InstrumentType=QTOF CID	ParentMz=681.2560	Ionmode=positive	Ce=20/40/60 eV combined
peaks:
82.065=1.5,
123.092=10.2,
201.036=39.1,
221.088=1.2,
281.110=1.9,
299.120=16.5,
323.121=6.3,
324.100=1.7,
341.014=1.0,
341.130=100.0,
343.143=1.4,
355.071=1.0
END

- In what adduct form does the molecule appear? [2M+H]+
- Proposed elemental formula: C16H18F2N2O4
- State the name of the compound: 9-[4-(difluoromethoxy)-3-methoxybenzoyl]-3,9-diazabicyclo[4.2.1]nonan-4-one
- Connectivity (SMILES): COc1cc(C(=O)N2C3CCC2CC(=O)NC3)ccc1OC(F)F
